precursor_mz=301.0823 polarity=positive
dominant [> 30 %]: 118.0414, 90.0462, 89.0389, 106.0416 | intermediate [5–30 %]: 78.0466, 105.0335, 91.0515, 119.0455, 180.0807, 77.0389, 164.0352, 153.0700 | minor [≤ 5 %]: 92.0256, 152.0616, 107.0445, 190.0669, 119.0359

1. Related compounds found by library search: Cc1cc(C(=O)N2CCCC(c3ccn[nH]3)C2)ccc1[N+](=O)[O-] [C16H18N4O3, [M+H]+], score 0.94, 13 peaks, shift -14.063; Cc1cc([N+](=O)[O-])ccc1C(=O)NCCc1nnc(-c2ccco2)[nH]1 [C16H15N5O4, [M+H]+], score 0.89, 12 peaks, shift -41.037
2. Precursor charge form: [M+H]+
3. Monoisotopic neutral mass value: 300.0746
4. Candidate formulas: C15H12N2O5 (+1.3 ppm), C16H16N2S2 (-1.6 ppm), C13H17FN2OS2 (-5.4 ppm), C15H15ClF2O2 (+7.2 ppm), C11H18ClFO6 (-8.6 ppm); 51 CHNOPSFCl formulas within 10 ppm
5. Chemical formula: C15H12N2O5
6. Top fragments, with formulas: 118.0414 C8H6O+; 90.0462 C7H6+; 89.0389 C7H5+
7. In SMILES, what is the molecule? Cc1cc(C(=O)Nc2cccc(C(=O)O)c2)ccc1[N+](=O)[O-]
8. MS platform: Bruker timsTOF Pro 2
9. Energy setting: 60 eV
10. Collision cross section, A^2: 175.9
